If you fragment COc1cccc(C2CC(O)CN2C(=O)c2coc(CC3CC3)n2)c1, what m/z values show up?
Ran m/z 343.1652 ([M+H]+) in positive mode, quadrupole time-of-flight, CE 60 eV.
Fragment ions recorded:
Small (≤ 5 %): 159.081 [C11H11O+]; 122.060 [C7H8NO+]; 94.065 [C6H8N+]; 77.039 [C6H5+]; 158.073 [C11H10O+] | Medium (5–30 %): 116.063 [C9H8+]; 115.055 [C9H7+]; 150.056 [C8H8NO2+] | Large (> 30 %): 144.058 [C10H8O+]; 127.055 [C10H7+]
CCS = 264.6
